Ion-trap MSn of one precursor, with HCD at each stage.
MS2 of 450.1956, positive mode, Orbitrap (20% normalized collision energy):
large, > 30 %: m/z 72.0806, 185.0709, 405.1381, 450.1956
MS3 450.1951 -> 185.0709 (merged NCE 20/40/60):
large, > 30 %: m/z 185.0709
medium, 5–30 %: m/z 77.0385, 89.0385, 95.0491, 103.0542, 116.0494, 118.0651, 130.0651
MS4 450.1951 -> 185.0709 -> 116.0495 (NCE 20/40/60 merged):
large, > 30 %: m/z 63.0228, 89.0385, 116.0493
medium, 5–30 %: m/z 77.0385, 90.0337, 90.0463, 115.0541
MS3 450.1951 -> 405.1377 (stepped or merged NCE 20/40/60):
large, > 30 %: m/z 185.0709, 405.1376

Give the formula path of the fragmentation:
C24H28N5O2S+ -(C13H19N3OS)-> C11H9N2O+
C24H28N5O2S+ -(C2H7N)-> C22H21N4O2S+
Ion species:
[M+H]+
Give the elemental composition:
C24H27N5O2S
Any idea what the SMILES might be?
COc1ccc(C)c2sc(N(CCN(C)C)C(=O)c3cnn(-c4ccccc4)c3C)nc12
